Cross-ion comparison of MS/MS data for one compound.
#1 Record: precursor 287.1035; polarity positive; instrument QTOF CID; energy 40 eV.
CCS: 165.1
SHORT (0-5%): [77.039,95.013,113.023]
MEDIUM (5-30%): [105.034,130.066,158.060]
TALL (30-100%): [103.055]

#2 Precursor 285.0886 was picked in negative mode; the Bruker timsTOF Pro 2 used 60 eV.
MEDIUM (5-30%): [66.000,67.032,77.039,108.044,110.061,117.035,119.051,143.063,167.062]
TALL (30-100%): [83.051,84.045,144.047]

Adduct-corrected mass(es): 286.0962 from 287.1035 as [M+H]+; 286.0959 from 285.0886 as [M-H]-.
1. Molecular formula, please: C15H14N2O4
2. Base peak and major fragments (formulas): from the [M+H]+ precursor, 158.060 C10H8NO+, 130.066 C9H8N+, 95.013 C5H3O2+, 77.039 C6H5+
3. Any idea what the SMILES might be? O=C(O)C1(C(=O)NCc2coc(-c3ccccc3)n2)CC1
